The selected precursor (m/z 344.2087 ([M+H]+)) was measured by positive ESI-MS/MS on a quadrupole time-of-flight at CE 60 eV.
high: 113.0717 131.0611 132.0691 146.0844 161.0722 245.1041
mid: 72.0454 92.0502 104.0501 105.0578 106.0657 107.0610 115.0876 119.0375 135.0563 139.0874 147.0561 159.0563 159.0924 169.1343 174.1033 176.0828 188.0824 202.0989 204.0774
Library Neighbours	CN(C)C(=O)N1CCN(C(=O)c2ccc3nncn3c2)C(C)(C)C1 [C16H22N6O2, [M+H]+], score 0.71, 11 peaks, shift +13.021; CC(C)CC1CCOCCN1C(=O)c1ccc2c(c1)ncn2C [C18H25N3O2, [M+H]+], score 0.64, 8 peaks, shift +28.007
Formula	C18H25N5O2
Rdbe	9
Smiles	Cc1ncc2ccc(C(=O)N3CCN(C(=O)N(C)C)CC3(C)C)cn12
